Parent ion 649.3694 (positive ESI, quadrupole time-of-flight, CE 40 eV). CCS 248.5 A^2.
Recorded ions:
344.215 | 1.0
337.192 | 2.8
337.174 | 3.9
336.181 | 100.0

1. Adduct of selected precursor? [2M+Na]+
2. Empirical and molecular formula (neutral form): C17H23N5O
